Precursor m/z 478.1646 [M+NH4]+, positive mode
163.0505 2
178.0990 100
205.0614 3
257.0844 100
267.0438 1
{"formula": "C22H24N2O7S", "groups": "amide, imide, sulfone, methoxy, benzene ring", "smiles": "CCOc1cc(C(CS(C)(=O)=O)N2C(=O)c3cccc(NC(C)=O)c3C2=O)ccc1OC", "name": "Apremilast", "instrument": "Orbitrap ID-X", "collision_energy": "NCE 20"}
